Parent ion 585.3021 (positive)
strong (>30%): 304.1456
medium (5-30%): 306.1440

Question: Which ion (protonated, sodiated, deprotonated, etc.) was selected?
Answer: [2M+Na]+
Question: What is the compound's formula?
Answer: C14H23N3OS
Question: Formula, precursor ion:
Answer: C28H46N6NaO2S2+
Question: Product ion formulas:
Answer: 304.1456 C14H23N3NaOS+
Question: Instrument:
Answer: Bruker timsTOF Pro 2
Question: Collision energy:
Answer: 20/40/60 eV combined
Question: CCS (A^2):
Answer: 243.5
